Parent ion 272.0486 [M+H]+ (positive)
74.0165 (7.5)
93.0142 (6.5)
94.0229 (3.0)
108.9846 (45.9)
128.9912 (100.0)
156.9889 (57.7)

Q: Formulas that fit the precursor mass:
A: C12H11ClFNO3 (+0.6 ppm), C13H9N3O2S (-0.8 ppm), C14H10NO3P (+5.5 ppm), C13H6FN3O3 (+7.4 ppm), C11H8F3N3S (+8.2 ppm); 32 CHNOPSFCl formulas within 10 ppm
Q: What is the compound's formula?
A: C12H11ClFNO3
Q: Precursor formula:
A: C12H12ClFNO3+
Q: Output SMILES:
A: c1(C(=O)N2CCC(C(=O)O)C2)ccc(Cl)cc1F
Q: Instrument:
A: Bruker timsTOF Pro 2
Q: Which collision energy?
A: 60 eV
Q: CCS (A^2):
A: 155.8
